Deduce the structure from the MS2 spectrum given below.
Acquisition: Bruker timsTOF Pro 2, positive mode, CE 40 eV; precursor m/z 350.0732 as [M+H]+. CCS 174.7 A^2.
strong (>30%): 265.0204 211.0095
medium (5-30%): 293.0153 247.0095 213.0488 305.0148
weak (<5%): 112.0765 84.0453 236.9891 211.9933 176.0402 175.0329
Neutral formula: C16H16ClN3O2S. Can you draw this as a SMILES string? CCN1CC(C(=O)Nc2cccnc2-c2ccc(Cl)s2)CC1=O.
